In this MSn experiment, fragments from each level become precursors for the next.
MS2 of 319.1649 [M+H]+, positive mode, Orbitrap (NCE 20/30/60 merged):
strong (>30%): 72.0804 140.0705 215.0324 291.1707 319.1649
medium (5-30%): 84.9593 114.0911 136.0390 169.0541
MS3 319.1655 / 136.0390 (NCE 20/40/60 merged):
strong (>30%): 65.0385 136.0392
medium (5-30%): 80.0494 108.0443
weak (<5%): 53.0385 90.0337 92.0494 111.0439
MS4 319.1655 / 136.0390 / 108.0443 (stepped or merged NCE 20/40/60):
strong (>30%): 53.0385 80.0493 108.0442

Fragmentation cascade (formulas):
C17H23N2O4+, minus C10H17NO2 gives C7H6NO2+, minus CO gives C6H6NO+
{"formula": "C17H22N2O4", "name": "3-(4-morpholinyl)-1-(2-propoxyphenyl)-2,5-pyrrolidinedione", "smiles": "CCCOc1ccccc1N1C(=O)CC(N2CCOCC2)C1=O"}
